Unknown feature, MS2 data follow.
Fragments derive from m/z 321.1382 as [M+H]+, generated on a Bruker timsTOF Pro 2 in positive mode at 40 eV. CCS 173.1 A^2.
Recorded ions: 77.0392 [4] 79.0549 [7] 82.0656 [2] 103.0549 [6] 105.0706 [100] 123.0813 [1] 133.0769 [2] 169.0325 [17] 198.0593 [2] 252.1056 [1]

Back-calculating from [M+H]+, 321.1382 - 1.0073 yields a neutral mass of 320.1309 Da.
Accurate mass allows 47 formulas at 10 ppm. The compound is C15H20N4O2S (+0.7 ppm, 8 rings plus double bonds).
Explaining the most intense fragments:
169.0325 C8H9O2S+, loss of C7H12N4
105.0706 C8H9+, loss of C7H12N4O2S
103.0549 C8H7+, loss of C7H14N4O2S
77.0392 C6H5+, loss of C9H16N4O2S; phenyl
Fragment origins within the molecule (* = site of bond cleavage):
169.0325 *S(=O)(=O)c1ccc(C)cc1C
105.0706 *c1ccc(C)cc1C
103.0549 *c1ccc(C)cc1C
Best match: Cc1ccc(S(=O)(=O)N2CCCC(n3ccnn3)C2)c(C)c1 [C15H20N4O2S]
